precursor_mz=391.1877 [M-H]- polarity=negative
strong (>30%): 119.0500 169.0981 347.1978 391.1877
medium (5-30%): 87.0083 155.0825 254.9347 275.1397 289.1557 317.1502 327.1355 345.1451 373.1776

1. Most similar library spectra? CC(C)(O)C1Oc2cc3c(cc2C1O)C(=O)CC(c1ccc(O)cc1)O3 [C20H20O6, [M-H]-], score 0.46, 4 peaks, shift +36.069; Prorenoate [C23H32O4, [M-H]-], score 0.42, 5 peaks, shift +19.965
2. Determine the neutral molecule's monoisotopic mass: 392.1947
3. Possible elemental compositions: C20H34ClFO2S (-0.6 ppm), C20H28N2O6 (+0.6 ppm), C12H26FN10O2P (-3.1 ppm), C21H29FN2O2S (+4.1 ppm); 44 CHNOPSFCl formulas within 5 ppm
4. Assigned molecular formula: C20H28N2O6
5. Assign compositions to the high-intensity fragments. 373.1776 C20H25N2O5-; 347.1978 C19H27N2O4-; 345.1451 C18H21N2O5-; 317.1502 C17H21N2O4-; 289.1557 C16H21N2O3-; 169.0981 C8H13N2O2-; 155.0825 C7H11N2O2-; 119.0500 C8H7O-
6. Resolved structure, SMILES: CCOC(=O)C1OC1C(=O)NC(CC(C)C)C(=O)NCCc1ccc(O)cc1
7. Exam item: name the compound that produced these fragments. JPM-OEt
8. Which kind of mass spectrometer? Orbitrap ID-X
9. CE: NCE 20
